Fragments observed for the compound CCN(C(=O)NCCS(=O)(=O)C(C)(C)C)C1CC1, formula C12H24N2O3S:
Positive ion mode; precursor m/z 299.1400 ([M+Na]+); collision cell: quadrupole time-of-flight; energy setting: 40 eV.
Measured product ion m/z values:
**s, above 30% of base peak** 157.988
**m, 5-30%** 86.096	155.116
**w, below 5%** 84.042	194.071	243.080
